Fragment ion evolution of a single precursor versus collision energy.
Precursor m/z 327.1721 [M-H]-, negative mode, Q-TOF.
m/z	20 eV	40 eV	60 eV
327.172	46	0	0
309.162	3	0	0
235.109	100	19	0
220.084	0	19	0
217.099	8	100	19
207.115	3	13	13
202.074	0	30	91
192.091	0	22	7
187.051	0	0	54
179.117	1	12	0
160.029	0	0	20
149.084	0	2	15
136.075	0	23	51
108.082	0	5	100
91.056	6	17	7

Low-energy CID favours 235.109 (C12H15N2O3-), whereas high-energy CID favours 108.082 (C7H10N-).
{"formula": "C19H24N2O3", "smiles": "CC(C)c1cc(C(=O)N(C)CC(O)Cc2ccccc2)cc(O)n1"}
